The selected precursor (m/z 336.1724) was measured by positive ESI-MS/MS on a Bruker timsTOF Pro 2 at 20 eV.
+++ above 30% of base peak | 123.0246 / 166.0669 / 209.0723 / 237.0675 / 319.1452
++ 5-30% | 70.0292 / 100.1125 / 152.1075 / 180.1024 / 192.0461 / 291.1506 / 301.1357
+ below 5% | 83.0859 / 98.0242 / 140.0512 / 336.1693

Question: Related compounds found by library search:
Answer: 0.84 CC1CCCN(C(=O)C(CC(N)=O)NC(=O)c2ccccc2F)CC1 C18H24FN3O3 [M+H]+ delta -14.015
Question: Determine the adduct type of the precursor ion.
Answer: [M+H]+
Question: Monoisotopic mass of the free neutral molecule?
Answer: 335.1645
Question: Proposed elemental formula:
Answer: C17H22FN3O3
Question: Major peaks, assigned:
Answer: 319.1452 C17H20FN2O3+, 237.0675 C11H10FN2O3+, 209.0723 C10H10FN2O2+, 166.0669 C9H9FNO+, 123.0246 C7H4FO+
Question: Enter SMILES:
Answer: NC(=O)CC(NC(=O)c1ccccc1F)C(=O)NC1CCCCC1
